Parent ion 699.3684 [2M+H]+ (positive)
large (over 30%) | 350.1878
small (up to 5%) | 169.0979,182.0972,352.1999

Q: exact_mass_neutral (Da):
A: 349.1802
Q: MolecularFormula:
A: C18H24FN3O3
Q: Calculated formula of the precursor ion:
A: C36H49F2N6O6+
Q: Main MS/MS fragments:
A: 350.1878 C18H25FN3O3+, 182.0972 C10H13FNO+
Q: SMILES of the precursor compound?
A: CC(=O)N1CCC(NC(=O)N2CCOC(c3ccccc3F)C2)CC1
Q: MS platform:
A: Bruker timsTOF Pro 2
Q: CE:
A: 20 eV
Q: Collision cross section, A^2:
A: 259.6
